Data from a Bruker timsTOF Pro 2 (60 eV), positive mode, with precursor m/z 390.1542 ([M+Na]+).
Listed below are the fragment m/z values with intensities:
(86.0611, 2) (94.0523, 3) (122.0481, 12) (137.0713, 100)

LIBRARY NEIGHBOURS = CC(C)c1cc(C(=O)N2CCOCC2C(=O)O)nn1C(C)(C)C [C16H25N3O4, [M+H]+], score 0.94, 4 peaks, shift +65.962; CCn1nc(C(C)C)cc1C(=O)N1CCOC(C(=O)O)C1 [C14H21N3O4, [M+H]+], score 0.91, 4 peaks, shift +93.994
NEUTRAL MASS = 367.1644
FORMULA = C19H21N5O3
PRECURSOR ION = C19H21N5NaO3+
FRAGMENTS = 137.0713 C7H9N2O+; 94.0523 C5H6N2+
RDBE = 12
NAME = 3-(5-phenyl-1,2,4-oxadiazol-3-yl)-4-[5-(propan-2-yl)-1H-pyrazole-3-carbonyl]morpholine
SMILES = CC(C)c1cc(C(=O)N2CCOCC2c2noc(-c3ccccc3)n2)n[nH]1
